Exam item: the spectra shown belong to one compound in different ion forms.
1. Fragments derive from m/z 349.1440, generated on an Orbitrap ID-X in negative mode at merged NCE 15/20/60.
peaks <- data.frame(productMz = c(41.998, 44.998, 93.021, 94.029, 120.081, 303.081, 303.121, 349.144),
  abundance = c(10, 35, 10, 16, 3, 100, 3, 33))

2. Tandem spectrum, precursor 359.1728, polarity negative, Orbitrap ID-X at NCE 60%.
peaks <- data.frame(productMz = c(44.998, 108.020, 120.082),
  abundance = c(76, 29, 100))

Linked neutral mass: 314.1746 from 349.1440 as [M+Cl]-, 314.1746 from 359.1728 as [M+HCOO]-
{"formula": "C17H22N4O2", "fragments": "from the [M+HCOO]- precursor, 120.082 C8H10N-, 108.020 C4H2N3O-", "smiles": "Cc1ccc(NC(=O)Nc2cnn(C3CCOCC3)c2)cc1C"}
